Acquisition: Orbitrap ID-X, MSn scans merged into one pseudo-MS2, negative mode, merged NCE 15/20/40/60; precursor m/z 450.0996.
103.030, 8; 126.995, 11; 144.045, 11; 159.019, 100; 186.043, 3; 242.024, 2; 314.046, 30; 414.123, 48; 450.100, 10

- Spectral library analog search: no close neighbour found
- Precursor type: [M+Cl]-
- Formulas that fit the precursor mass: C21H22ClN3O4 (+0.8 ppm), C15H23ClN7O3P (+3.2 ppm), C13H25F4NO7S (+3.4 ppm), C15H24ClF2N3O6 (-4.7 ppm), C12H27ClN7O3PS (-4.9 ppm); 86 CHNOPSFCl formulas within 5 ppm
- Which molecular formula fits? C21H22ClN3O4
- rdbe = 12
- What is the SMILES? CC(Oc1ccccc1Cl)C(=O)Nc1ccc2onc(CN3CCOCC3)c2c1
